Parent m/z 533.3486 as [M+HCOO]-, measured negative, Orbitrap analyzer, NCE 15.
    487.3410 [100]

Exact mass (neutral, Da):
488.3502
What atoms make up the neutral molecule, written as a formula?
C30H48O5
Formula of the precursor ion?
C31H49O7-
Peak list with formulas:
487.3410 C30H47O5-
What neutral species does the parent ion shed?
CH2O2 (formic acid from the adduct) to 487.3410
Name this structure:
Tormentic acid
Inferred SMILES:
CC1CCC2(C(=O)O)CCC3(C)C(=CCC4C5(C)CC(O)C(O)C(C)(C)C5CCC43C)C2C1(C)O
Reported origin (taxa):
Eriobotrya japonica, Musanga cecropioides, Perilla frutescens, Sanguisorba officinalis and 48 more
